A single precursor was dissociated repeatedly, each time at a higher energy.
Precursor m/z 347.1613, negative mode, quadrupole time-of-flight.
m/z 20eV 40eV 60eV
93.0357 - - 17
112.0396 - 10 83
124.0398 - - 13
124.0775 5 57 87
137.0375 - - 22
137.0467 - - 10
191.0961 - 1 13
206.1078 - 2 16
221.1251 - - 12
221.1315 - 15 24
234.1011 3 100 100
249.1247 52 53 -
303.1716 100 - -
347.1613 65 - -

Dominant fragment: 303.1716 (C17H23N2O3-) at low energy, 234.1011 (C12H14N2O3-) at high energy.
{"adduct": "[M-H]-", "fragments": "303.1716 C17H23N2O3-, 249.1247 C13H17N2O3-, 234.1011 C12H14N2O3-, 221.1315 C12H17N2O2-, 206.1078 C11H14N2O2-, 191.0961 C11H13NO2-, 137.0375 C6H5N2O2-, 124.0775 C7H10NO-", "formula": "C18H24N2O5", "smiles": "Cc1oc(CN(C)C(=O)C2CC(=O)N(C3CCCC3)C2)cc1C(=O)O"}
